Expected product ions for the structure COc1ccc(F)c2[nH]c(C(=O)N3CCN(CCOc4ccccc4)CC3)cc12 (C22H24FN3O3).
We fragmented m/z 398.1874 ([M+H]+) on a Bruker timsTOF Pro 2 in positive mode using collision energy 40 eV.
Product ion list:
BIG PEAKS (30-100%): 192.047 [C10H7FNO2+]; 207.150
MID-SIZE PEAKS (5-30%): 113.108 [C6H13N2+]; 164.052 [C9H7FNO+]; 164.108
SMALL PEAKS (0-5%): 137.041
